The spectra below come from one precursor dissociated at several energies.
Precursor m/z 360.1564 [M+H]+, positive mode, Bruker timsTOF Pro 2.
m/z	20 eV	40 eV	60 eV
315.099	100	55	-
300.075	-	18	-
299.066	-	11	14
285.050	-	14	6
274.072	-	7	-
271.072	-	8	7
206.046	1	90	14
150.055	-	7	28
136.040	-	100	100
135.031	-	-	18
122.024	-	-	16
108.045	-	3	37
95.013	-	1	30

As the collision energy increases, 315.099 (C16H15N2O5+) gives way to 136.040 (C7H6NO2+) as the dominant ion.
Fragments	315.099 C16H15N2O5+, 299.066 C15H11N2O5+, 206.046 C10H8NO4+, 150.055 C8H8NO2+, 136.040 C7H6NO2+, 135.031 C7H5NO2+, 122.024 C6H4NO2+, 108.045 C6H6NO+
Formula	C18H21N3O5
Smiles	COc1ccc(C(=O)Nc2cc(OC)c(OC)cc2C(=O)N(C)C)cn1
Name	N-[2-(dimethylcarbamoyl)-4,5-dimethoxyphenyl]-6-methoxypyridine-3-carboxamide
